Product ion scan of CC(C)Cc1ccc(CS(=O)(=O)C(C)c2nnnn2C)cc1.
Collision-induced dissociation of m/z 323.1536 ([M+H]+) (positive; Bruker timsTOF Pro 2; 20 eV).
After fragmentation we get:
- major (> 30 %): 147.117 [C11H15+]
- moderate (5–30 %): 105.070 [C8H9+],258.184
- minor (≤ 5 %): 91.054 [C7H7+]
